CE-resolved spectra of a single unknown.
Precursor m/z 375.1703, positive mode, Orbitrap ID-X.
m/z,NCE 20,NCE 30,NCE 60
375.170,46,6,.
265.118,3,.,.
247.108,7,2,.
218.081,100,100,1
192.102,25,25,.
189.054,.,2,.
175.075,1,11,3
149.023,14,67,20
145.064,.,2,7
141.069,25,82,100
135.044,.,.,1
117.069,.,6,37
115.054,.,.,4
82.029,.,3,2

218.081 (C12H12NO3+) dominates at low energy and 141.069 (C11H9+) at high energy.
Ion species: [M+H]+
Give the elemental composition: C23H22N2O3
Deduced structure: O=C(NCc1cccc2ccccc12)N1CCC(c2ccc3c(c2)OCO3)C1
